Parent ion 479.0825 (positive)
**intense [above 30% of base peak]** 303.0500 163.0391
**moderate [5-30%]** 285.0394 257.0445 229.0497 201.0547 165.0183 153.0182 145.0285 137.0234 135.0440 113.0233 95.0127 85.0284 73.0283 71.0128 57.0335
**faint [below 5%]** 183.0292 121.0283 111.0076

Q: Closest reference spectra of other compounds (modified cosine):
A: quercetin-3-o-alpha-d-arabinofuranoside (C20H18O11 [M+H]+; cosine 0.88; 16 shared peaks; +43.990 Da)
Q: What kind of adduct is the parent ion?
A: [M+H]+
Q: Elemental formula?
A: C21H18O13
Q: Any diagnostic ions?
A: 153.0182 = flavonoid A-ring RDA ion (1,3A+)
Q: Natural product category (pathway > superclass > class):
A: Shikimates and Phenylpropanoids; Flavonoids
Q: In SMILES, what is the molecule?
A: O=C(O)C1OC(Oc2c(-c3ccc(O)c(O)c3)oc3cc(O)cc(O)c3c2=O)C(O)C(O)C1O
Q: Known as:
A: quercetin 3-O-glucuronide
Q: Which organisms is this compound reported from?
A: Vitis vinifera, Betula pendula, Reynoutria japonica, Hypericum perforatum, among others
Q: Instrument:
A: Orbitrap ID-X
Q: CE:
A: NCE 60
